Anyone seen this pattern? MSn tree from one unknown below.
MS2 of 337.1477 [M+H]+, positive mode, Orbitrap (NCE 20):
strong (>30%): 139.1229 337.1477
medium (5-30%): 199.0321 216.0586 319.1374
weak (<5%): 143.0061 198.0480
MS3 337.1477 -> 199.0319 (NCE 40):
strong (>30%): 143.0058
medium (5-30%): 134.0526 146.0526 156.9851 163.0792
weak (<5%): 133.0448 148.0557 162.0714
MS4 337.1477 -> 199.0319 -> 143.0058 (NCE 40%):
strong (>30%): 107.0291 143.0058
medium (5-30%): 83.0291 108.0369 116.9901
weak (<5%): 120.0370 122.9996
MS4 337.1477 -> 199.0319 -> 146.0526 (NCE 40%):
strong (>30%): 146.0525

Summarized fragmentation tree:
C18H23ClFN2O+ -(C8H14N2)-> C10H9ClFO+ -(C3H4O)-> C7H5ClF+
C18H23ClFN2O+ -(C8H14N2)-> C10H9ClFO+ -(ClH2O)-> C10H7F+
Neutral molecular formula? C18H22ClFN2O. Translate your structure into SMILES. CC1(C#N)CCC(NC2CCOC2c2ccc(Cl)c(F)c2)CC1. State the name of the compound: rac-4-{[(2R,3S)-2-(4-chloro-3-fluorophenyl)oxolan-3-yl]amino}-1-methylcyclohexane-1-carbonitrile.
